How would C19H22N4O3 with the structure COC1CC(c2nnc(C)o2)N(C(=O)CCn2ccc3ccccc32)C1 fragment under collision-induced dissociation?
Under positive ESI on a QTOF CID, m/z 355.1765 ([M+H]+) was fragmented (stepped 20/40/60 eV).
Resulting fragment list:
68.051  17
100.076  55
103.055  4
130.066  100
156.081  4
172.076  16
184.109  16
196.109  3
238.119  5
239.119  5
271.145  13
355.177  45
